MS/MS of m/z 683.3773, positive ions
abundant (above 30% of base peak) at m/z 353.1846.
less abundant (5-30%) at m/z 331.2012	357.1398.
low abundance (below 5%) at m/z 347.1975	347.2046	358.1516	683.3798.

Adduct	[2M+Na]+
Formula	C19H26N2O3
Instrument	Bruker timsTOF Pro 2
Collision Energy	20 eV
Ccs	261.2
